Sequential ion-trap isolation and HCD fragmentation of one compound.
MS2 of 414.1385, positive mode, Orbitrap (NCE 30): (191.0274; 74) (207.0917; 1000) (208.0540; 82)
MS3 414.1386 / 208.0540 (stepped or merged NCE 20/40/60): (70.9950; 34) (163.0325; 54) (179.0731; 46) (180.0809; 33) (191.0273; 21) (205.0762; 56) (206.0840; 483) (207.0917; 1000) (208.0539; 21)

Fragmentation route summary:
C23H20N5OS+, minus C14H10N2 gives C9H10N3OS+
1. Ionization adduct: [M+H]+
2. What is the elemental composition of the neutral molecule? C23H19N5OS
3. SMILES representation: O=C(Cc1csc(-n2cccc2)n1)NC(c1ccccc1)c1nc2ccccc2[nH]1
